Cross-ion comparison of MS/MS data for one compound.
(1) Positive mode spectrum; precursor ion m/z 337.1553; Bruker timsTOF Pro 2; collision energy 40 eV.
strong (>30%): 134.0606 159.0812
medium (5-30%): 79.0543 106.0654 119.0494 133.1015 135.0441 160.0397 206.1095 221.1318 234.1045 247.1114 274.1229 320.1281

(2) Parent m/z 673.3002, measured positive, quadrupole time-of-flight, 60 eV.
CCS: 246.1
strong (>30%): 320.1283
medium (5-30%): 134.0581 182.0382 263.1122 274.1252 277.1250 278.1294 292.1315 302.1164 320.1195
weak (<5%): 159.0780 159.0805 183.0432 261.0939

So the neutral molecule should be 336.1480 from 337.1553 as [M+H]+; 336.1465 from 673.3002 as [2M+H]+.
{"formula": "C20H20N2O3", "fragments": "from the [2M+H]+ precursor, 320.1283 C20H18NO3+; 292.1315 C19H18NO2+; 277.1250 C19H17O2+; 274.1252 C19H16NO+; 134.0581 C8H8NO+", "smiles": "c1(CC(=O)NCc2cccc(C(N)=O)c2)coc2c(C)c(C)ccc12"}
